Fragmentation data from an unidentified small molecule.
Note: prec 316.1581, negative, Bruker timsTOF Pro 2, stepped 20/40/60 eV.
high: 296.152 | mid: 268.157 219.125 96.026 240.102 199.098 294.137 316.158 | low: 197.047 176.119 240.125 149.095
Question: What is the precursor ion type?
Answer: [M-H]-
Question: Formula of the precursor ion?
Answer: C16H19FN5O-
Question: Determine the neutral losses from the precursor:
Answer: FH (hydrogen fluoride) to 296.152
Question: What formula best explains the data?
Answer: C16H20FN5O
Question: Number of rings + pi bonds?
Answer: 9
Question: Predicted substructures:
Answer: amide, pyridine, piperidine, aryl fluoride
Question: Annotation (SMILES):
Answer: Fc1cnccc1C(=O)N1CCCCC1c1n[nH]c(C(C)C)n1
Question: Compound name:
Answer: 3-fluoro-4-{2-[5-(propan-2-yl)-1H-1,2,4-triazol-3-yl]piperidine-1-carbonyl}pyridine
